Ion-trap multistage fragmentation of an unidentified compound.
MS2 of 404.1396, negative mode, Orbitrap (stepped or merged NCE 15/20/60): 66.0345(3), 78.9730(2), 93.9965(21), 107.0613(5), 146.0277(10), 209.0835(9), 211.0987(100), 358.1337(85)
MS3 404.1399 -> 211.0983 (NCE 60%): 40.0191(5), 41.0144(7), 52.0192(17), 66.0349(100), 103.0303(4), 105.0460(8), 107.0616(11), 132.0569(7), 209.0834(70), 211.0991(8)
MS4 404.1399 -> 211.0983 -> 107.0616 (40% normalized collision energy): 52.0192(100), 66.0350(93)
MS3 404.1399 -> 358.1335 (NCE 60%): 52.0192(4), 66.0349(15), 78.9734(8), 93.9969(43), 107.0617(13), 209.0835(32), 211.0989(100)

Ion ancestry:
C18H22N5O4S- -(C6H11NO4S)-> C12H11N4-
C18H22N5O4S- -(CH2O2)-> C17H20N5O2S-
{"adduct": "[M+HCOO]-", "formula": "C17H21N5O2S", "smiles": "c12nc(-c3cccnc3)nc(NC3CC(NS(C)(=O)=O)C3)c1CCC2"}
